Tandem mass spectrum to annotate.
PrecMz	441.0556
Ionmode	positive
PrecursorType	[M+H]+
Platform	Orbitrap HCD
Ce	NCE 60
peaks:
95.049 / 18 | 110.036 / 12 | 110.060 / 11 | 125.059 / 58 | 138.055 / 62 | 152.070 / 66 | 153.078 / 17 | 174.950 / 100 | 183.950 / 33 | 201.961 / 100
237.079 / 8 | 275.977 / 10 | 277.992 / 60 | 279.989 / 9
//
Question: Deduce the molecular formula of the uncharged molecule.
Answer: C20H17BrN4O3
Question: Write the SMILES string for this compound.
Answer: COc1ccc(Nc2c(-c3ccccc3O)nc3cnc(Br)cn23)cc1OC
Question: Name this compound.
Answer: 2-{6-bromo-3-[(3,4-dimethoxyphenyl)amino]imidazo[1,2-a]pyrazin-2-yl}phenol
